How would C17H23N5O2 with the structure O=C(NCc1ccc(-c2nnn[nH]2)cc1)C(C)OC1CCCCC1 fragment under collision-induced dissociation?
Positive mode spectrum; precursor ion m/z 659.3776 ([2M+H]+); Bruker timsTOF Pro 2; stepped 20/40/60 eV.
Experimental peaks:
(90.0557 3) (C3H8NO2+)
(103.0538 6)
(131.0610 39)
(159.0665 4) (C8H7N4+)
(220.1085 37)
(248.1142 100) (C11H14N5O2+)
(330.1921 76) (C17H24N5O2+)
Ion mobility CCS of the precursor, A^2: 261.6
